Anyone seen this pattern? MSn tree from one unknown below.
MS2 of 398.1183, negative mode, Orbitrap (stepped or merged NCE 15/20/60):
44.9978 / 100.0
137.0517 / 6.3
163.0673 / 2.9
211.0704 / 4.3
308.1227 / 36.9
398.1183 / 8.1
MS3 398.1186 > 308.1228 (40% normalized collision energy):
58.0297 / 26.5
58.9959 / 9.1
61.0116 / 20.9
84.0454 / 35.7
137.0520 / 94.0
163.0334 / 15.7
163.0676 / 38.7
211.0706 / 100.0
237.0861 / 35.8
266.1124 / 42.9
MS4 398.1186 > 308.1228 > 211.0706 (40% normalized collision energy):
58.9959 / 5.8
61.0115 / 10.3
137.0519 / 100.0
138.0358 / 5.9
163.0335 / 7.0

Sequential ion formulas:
C17H21FN3O5S- -(C2H2O4)-> C15H19FN3OS- -(C5H7NO)-> C10H12FN2S-
1. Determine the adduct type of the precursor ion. [M+HCOO]-
2. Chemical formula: C16H20FN3O3S
3. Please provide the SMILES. CC(=O)NCC1CN(c2ccc(N3CCSCC3)c(F)c2)C(=O)O1
4. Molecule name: Sutezolid
